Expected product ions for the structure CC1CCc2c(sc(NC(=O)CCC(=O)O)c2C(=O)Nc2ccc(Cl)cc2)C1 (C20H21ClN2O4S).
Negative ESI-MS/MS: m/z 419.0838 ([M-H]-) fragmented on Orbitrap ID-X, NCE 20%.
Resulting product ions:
319.0656 / 100%, 285.0782 / 32%, 166.0683 / 24%, 419.0817 / 19%, 401.0712 / 14%, 266.0840 / 10%, 248.0737 / 3%
